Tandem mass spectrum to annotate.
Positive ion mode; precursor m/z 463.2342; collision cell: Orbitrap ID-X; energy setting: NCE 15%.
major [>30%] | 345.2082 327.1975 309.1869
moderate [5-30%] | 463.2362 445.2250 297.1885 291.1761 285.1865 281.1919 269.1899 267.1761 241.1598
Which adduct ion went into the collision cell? [M+H]+. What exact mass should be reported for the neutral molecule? 462.2254. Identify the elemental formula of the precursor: C25H35O8+. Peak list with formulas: 445.2250 C25H33O7+, 345.2082 C21H29O4+, 327.1975 C21H27O3+, 309.1869 C21H25O2+, 291.1761 C21H23O+, 285.1865 C19H25O2+, 281.1919 C20H25O+, 267.1761 C19H23O+. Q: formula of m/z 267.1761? C19H23O+. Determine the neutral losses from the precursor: H2O (water) to 445.2250. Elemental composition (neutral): C25H34O8. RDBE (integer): 9. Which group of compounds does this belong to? Steroids and steroid derivatives / Pregnane steroids. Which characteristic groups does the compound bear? carboxylic acid, ester, ketone, alcohol, steroid-type tetracycle. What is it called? hydrocortisone hemisuccinate. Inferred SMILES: O(CC(=O)C1(O)CCC2C3CCC4=CC(=O)CCC4(C)C3C(O)CC21C)C(=O)CCC(=O)O.
